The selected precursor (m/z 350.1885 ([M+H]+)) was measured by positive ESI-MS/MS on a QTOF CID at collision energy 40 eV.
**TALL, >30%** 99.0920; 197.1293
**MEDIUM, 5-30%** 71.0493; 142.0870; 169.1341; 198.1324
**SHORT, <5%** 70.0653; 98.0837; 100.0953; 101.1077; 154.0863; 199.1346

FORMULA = C18H24FN3O3
SMILES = O=C(CCN1CCN(C(=O)C2CCCO2)CC1)Nc1cccc(F)c1
NAME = N-(3-fluorophenyl)-3-[4-(oxolane-2-carbonyl)piperazin-1-yl]propanamide
